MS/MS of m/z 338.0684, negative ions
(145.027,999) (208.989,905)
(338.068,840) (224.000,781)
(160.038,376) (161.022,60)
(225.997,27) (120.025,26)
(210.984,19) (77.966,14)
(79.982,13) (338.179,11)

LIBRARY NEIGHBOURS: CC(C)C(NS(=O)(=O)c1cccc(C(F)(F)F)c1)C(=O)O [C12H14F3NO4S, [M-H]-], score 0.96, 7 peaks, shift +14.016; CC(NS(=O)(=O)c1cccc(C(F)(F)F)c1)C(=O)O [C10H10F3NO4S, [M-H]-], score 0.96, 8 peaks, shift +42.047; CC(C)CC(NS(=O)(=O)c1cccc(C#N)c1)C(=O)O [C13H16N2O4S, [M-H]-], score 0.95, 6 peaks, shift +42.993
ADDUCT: [M-H]-
NEUTRAL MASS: 339.0752
FORMULA: C13H16F3NO4S
NAME: 4-methyl-2-[3-(trifluoromethyl)benzenesulfonamido]pentanoic acid
SMILES: CC(C)CC(NS(=O)(=O)c1cccc(C(F)(F)F)c1)C(=O)O
INSTRUMENT: Bruker timsTOF Pro 2
COLLISION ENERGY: 20/40/60 eV combined
CCS: 169.4
